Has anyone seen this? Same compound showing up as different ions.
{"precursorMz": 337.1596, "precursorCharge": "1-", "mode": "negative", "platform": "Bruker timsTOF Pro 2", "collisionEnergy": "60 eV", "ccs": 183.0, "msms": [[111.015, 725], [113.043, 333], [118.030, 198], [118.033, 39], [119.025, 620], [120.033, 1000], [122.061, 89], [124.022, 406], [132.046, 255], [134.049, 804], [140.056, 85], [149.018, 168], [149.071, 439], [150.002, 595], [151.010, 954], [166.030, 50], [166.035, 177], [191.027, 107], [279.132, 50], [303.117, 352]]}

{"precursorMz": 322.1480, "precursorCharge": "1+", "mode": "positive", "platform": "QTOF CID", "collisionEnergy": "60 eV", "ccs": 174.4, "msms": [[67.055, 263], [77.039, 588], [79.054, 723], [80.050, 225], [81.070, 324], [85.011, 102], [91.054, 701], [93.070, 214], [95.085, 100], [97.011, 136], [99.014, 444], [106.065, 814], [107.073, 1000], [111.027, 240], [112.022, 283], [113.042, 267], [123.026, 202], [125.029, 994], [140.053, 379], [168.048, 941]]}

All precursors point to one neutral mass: 338.1669 from 337.1596 as [M-H]-; 338.1673 from 322.1480 as [M+H-NH3]+.
Molecular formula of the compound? C17H26N2O3S. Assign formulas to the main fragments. from the [M+H-NH3]+ precursor, 168.048 C8H10NOS+, 125.029 C6H7NS+, 107.073 C7H9N+, 106.065 C7H8N+, 79.054 C6H7+. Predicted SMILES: Cc1c(CC)sc(NC(=O)CCCC2CCOCC2)c1C(N)=O. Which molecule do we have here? 5-ethyl-4-methyl-2-[4-(oxan-4-yl)butanamido]thiophene-3-carboxamide.
